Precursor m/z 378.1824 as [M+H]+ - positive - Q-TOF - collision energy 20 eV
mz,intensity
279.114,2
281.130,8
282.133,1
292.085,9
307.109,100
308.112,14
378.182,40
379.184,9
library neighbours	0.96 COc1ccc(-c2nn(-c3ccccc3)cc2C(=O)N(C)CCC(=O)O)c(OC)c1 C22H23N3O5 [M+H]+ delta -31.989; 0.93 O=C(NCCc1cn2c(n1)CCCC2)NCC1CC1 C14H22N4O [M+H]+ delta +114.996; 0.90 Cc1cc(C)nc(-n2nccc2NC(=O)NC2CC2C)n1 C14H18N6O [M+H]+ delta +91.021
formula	C22H23N3O3
precursor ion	C22H24N3O3+
rdbe	13
groups	amide, methoxy, benzene ring, pyrazole
smiles	COc1ccc(OC)c(-c2nn(-c3ccccc3)cc2C(=O)NCC2CC2)c1
name	N-(cyclopropylmethyl)-3-(2,5-dimethoxyphenyl)-1-phenyl-1H-pyrazole-4-carboxamide
